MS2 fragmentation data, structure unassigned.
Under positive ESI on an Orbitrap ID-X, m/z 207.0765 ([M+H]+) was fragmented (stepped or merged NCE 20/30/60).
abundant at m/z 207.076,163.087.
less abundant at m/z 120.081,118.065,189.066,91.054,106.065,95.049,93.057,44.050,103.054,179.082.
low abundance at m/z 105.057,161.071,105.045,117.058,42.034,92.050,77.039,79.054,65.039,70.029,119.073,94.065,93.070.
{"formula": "C10H10N2O3", "name": "4-(2-oxoimidazolidin-1-yl)benzoic acid", "smiles": "c1cc(C(=O)O)ccc1N1CCNC1=O"}
